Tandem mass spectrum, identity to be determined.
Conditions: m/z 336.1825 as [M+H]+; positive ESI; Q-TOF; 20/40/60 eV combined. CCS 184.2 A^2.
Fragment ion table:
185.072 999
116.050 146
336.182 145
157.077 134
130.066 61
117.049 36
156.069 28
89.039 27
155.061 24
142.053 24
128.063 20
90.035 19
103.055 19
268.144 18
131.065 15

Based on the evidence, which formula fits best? C19H21N5O. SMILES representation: Cc1ccnn1-c1ccc(C(=O)N2CCCC(n3cccn3)C2)cc1.
